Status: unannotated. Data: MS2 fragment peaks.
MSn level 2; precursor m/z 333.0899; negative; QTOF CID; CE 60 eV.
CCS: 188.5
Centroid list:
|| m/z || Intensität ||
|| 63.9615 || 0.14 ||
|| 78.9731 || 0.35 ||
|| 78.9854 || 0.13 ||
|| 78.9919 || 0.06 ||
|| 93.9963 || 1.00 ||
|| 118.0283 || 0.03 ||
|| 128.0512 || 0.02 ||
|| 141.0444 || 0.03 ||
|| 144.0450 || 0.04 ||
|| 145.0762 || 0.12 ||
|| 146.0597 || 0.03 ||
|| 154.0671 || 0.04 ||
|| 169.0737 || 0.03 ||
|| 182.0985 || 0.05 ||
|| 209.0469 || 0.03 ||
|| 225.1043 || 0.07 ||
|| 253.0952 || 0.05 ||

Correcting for [M-H]-, the parent compound comes out at 333.0899 + 1.0073 = 334.0972 Da.
Within 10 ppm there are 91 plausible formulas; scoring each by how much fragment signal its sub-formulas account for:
C9H15FN8O3S 0.0 ppm, 97%
C10H19N6O3PS -1.6 ppm, 97%
C14H17F3N2O2S +2.7 ppm, 97%
C12H14N8O2S +3.4 ppm, 95%
C16H18N2O4S -4.6 ppm, 100%
Formula C16H18N2O4S matches the most product ion signal (-4.6 ppm, 9 rings plus double bonds).
Key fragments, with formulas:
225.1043 C14H13N2O-, loss of C2H4O3S
182.0985 C13H12N-, loss of C3H5NO4S
145.0762 C9H9N2-, loss of C7H8O4S
93.9963 CH4NO2S-, loss of C15H13NO2
78.9854 CH3O2S-, loss of C15H14N2O2
78.9731 HNO2S-, loss of C16H16NO2
63.9615 O2S-, loss of C16H17N2O2
Result: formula C16H18N2O4S, SMILES Cc1occc1C(=O)Nc1cccc2c1CCN(S(C)(=O)=O)C2
